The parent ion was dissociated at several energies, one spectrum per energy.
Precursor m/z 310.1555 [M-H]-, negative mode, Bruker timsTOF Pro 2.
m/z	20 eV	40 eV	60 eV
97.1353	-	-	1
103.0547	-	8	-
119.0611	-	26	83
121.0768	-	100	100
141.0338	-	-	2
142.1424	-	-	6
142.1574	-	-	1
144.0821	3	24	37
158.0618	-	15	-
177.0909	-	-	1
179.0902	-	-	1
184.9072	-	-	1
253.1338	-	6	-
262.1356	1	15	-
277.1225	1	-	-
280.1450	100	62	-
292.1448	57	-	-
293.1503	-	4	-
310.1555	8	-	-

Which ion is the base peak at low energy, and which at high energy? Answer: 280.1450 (C17H18N3O-) and 121.0768 (C7H9N2-), respectively.
FRAGMENTS	292.1448 C18H18N3O-; 280.1450 C17H18N3O-; 262.1356 C17H16N3-; 158.0618 C10H8NO-; 144.0821 C10H10N-; 121.0768 C7H9N2-; 119.0611 C7H7N2-
FORMULA	C18H21N3O2
SMILES	O=C(c1[nH]nc2c1CCCC2)N1CCc2ccccc2C1CO
NAME	[2-(4,5,6,7-tetrahydro-2H-indazole-3-carbonyl)-1,2,3,4-tetrahydroisoquinolin-1-yl]methanol
